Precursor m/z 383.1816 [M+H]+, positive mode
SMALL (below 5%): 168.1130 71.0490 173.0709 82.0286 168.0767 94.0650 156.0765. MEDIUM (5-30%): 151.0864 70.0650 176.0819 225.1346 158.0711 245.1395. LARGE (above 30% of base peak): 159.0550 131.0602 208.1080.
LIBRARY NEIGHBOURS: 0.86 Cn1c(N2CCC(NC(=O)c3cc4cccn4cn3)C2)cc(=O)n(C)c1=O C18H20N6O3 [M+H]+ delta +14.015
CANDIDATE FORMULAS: C24H24F2O2 (-0.3 ppm), C19H25ClF2N4 (+1.9 ppm), C19H22N6O3 (-2.7 ppm); 44 CHNOPSFCl formulas within 5 ppm
FORMULA: C19H22N6O3
DIAGNOSTIC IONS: 70.0650 = pyrrolinium (proline/pyrrolidine immonium)
RDBE: 12
SMILES: Cn1c(N2CCC(NC(=O)Cc3cn4ccccc4n3)C2)cc(=O)n(C)c1=O
INSTRUMENT: Orbitrap ID-X
COLLISION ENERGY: NCE 45%
